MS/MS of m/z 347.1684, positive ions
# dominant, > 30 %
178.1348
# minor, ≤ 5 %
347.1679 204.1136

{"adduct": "[M+H]+", "formula": "C18H20F2N4O", "precursor_ion": "C18H21F2N4O+", "groups": "tertiary amine, urea, benzene ring, pyridine, piperazine, aryl fluoride", "name": "N-[(2,5-difluorophenyl)methyl]-4-[(pyridin-2-yl)methyl]piperazine-1-carboxamide", "smiles": "O=C(NCc1cc(F)ccc1F)N1CCN(Cc2ccccn2)CC1", "instrument": "Bruker timsTOF Pro 2", "collision_energy": "20 eV", "ccs": "168.5"}
